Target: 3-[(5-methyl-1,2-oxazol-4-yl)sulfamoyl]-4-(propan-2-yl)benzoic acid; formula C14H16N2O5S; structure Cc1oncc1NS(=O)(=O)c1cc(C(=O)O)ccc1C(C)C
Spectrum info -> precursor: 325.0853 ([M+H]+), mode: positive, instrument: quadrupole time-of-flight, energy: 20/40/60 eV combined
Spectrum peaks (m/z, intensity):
77.038 31 C6H5+
91.055 50 C7H7+
107.049 81
109.011 25
135.026 43 C8H7S+
135.044 54
147.027 40 C9H7S+
191.017 69 C10H7O2S+
192.024 24 C10H8O2S+
209.028 100 C10H9O3S+
227.037 49 C10H11O4S+
307.075 38 C14H15N2O4S+
CCS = 174.7
